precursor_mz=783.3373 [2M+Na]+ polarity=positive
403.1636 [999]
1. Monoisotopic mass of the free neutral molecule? 380.1736
2. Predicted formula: C22H24N2O4
3. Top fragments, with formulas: 403.1636 C22H24N2NaO4+
4. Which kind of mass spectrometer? Bruker timsTOF Pro 2
5. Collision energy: 40 eV
6. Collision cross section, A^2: 273.6
